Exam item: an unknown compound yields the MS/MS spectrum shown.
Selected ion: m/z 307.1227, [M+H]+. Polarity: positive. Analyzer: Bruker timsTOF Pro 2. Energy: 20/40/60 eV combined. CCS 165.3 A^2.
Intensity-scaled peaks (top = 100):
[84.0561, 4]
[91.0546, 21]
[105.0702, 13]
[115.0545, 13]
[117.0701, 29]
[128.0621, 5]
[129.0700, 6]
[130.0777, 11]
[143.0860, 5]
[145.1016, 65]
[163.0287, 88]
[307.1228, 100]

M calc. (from [M+H]+): 307.1227 - 1.0073 = 306.1154 Da
Accurate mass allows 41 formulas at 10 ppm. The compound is C14H18N4O2S (+1.2 ppm, 8 rings plus double bonds).
How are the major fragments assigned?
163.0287 C3H7N4O2S+, loss of C11H12
145.1016 C11H13+, loss of C3H6N4O2S
130.0777 C10H10+, loss of C4H9N4O2S
117.0701 C9H9+, loss of C5H10N4O2S
115.0545 C9H7+, loss of C5H12N4O2S
105.0702 C8H9+, loss of C6H10N4O2S
91.0546 C7H7+, loss of C7H12N4O2S; benzyl/tropylium
Final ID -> c1cccc2c1CCCC2CNS(=O)(=O)c1cnnn1C | C14H18N4O2S
